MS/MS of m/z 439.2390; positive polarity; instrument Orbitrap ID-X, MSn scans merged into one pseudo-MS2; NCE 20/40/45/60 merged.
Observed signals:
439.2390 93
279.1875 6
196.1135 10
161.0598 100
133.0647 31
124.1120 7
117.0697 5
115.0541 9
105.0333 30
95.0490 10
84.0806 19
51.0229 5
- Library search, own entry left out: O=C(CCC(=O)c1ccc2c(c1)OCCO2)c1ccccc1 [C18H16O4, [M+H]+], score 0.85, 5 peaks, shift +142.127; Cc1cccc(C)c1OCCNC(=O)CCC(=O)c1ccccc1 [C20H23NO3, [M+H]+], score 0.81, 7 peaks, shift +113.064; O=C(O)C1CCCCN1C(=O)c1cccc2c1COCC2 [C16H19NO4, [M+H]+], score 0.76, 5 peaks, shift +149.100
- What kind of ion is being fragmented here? [M+H]+
- Exact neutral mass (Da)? 438.2319
- Best-fit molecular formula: C26H31FN2O3
- Determine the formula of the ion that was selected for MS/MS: C26H32FN2O3+
- Fragment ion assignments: 196.1135 C11H15FNO+; 161.0598 C10H9O2+; 133.0647 C9H9O+; 105.0333 C7H5O+; 84.0806 C5H10N+
- What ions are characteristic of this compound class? 105.0333 = benzoyl; 84.0806 = tetrahydropyridinium (piperidine type)
- Enter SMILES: Fc1ccccc1OC1CCN(C2CCN(C(=O)CCC(=O)c3ccccc3)CC2)CC1
